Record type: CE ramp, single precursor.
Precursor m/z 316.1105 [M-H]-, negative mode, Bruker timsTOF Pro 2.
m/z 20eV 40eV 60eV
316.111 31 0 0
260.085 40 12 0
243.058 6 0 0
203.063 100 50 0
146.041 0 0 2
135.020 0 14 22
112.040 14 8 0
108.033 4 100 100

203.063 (C11H8FN2O-) is most intense at low collision energy but is overtaken by 108.033 (C5H4N2O-) at high collision energy.
Question: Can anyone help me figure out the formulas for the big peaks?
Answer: 260.085 C13H11FN3O2-, 203.063 C11H8FN2O-, 135.020 C6H3N2O2-, 112.040 C5H6NO2-, 108.033 C5H4N2O-
Question: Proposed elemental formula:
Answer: C16H16FN3O3
Question: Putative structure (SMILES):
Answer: CCC(=O)NCC(=O)Nc1ccc(Oc2ccc(F)cc2)cn1
Question: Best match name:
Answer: N-({[5-(4-fluorophenoxy)pyridin-2-yl]carbamoyl}methyl)propanamide
